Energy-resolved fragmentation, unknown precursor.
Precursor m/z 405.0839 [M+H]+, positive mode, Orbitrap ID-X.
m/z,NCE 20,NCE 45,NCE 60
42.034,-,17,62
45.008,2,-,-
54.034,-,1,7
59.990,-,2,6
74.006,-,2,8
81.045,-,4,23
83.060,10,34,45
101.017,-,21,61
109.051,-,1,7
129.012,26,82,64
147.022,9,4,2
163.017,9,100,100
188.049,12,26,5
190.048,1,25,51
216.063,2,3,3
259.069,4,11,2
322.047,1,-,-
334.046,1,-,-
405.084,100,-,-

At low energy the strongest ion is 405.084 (C15H16F3N4O4S+), but at high energy 163.017 (C4H7N2O3S+) outgrows it.
- Which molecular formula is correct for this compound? C15H15F3N4O4S
- Canonical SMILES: c1(N2CCC(NS(=O)(=O)c3cn(C)cn3)C2=O)cccc(OC(F)(F)F)c1
